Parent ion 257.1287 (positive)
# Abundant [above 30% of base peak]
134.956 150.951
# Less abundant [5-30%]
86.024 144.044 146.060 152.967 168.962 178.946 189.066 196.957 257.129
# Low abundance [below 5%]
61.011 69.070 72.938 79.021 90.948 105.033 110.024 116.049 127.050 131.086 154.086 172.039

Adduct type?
[M+H]+
Formula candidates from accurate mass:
C6H18FN6O2P (+0.5 ppm), C15H16N2O2 (+1.0 ppm), C12H20ClF3 (+3.4 ppm), C7H20N4O4S (+3.5 ppm); 10 CHNOPSFCl formulas within 5 ppm
Formula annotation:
C15H16N2O2
Write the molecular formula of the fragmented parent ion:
C15H17N2O2+
Which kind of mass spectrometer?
Orbitrap ID-X
Which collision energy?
30% (normalized)
